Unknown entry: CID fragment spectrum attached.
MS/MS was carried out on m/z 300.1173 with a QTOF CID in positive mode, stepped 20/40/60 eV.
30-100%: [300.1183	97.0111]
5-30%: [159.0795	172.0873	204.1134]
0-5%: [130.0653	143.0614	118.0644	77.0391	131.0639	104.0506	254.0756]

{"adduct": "[M+H]+", "neutral_mass": "299.1092", "precursor_ion": "C16H18N3OS+", "fragments": "204.1134 C11H14N3O+; 172.0873 C10H10N3+; 97.0111 C5H5S+", "formula": "C16H17N3OS", "rdbe": "10", "groups": "alcohol; aniline nitrogen; benzene ring; thiophene; pyrazole", "smiles": "OCCn1nc(-c2ccccc2)cc1NCc1ccsc1"}
